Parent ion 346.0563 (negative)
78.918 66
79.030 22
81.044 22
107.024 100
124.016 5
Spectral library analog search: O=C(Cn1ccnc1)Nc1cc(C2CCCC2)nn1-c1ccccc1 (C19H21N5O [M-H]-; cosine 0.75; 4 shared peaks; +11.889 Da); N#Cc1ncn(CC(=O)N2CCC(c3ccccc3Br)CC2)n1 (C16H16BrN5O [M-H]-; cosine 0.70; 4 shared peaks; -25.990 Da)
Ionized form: [M-H]-
State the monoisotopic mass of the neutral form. 347.0633
Elemental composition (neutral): C16H18BrN3O
Write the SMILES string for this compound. O=C(Cc1ccn[nH]1)N1CCC(c2ccc(Br)cc2)CC1
Instrument: Bruker timsTOF Pro 2
Which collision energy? 40 eV
Collision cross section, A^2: 174.6
